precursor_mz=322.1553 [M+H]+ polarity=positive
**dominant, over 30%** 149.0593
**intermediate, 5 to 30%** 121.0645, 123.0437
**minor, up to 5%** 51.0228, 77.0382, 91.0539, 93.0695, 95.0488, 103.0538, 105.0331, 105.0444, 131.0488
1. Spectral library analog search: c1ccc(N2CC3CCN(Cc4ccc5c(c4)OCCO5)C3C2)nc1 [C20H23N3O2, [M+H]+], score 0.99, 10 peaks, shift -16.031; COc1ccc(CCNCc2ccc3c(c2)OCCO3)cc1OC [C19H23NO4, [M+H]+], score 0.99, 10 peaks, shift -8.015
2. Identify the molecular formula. C19H19N3O2
3. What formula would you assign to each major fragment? 149.0593 C9H9O2+, 123.0437 C7H7O2+, 121.0645 C8H9O+, 93.0695 C7H9+, 91.0539 C7H7+
4. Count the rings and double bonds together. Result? 12
5. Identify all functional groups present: tertiary amine; benzene ring; imidazole
6. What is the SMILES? c1ccc2c(c1)ncn2C1CN(Cc2ccc3c(c2)OCCO3)C1
7. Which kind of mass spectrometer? Orbitrap ID-X
8. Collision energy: NCE 60%
